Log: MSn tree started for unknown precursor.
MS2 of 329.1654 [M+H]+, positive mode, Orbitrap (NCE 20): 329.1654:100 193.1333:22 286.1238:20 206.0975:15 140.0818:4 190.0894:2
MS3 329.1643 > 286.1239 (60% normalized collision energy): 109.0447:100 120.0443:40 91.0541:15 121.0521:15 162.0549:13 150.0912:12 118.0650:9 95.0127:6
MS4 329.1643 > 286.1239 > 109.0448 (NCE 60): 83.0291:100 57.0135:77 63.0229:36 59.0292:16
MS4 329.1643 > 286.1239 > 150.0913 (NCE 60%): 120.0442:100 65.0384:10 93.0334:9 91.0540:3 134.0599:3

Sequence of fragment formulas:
C19H22FN2O2+ -(C2H5N)-> C17H17FNO2+ -(C10H11NO2)-> C7H6F+
C19H22FN2O2+ -(C2H5N)-> C17H17FNO2+ -(C8H5FO)-> C9H12NO+
- Which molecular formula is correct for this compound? C19H21FN2O2
- Give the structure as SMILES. COc1ccccc1N1CCN(C(=O)Cc2cccc(F)c2)CC1
